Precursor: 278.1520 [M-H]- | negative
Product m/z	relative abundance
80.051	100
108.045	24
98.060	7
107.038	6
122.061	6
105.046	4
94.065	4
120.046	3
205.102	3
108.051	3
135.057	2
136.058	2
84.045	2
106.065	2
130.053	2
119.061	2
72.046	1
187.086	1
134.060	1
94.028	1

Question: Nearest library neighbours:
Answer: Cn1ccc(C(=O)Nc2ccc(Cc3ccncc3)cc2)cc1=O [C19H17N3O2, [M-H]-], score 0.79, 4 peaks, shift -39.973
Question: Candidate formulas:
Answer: C11H22FN3O4 (-0.6 ppm), C12H26NO4P (-2.4 ppm), C14H21N3O3 (+3.5 ppm), C12H18FN7 (-5.4 ppm), C9H19F2N7O (-9.5 ppm); 12 CHNOPSFCl formulas within 10 ppm
Question: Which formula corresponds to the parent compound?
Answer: C14H21N3O3
Question: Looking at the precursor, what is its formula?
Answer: C14H20N3O3-
Question: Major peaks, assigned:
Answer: 122.061 C7H8NO-, 120.046 C7H6NO-, 108.045 C6H6NO-, 107.038 C6H5NO-, 105.046 C6H5N2-, 98.060 C5H8NO-, 94.065 C6H8N-, 80.051 C5H6N-
Question: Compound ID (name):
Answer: 2-[3-hydroxy-1-(3-methyl-1H-pyrrole-2-carbonyl)piperidin-3-yl]-N-methylacetamide
Question: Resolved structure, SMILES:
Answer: C1(O)(CC(=O)NC)CCCN(C(=O)c2[nH]ccc2C)C1
Question: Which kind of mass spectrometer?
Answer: Bruker timsTOF Pro 2
Question: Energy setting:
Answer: 60 eV
Question: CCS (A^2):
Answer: 165.2
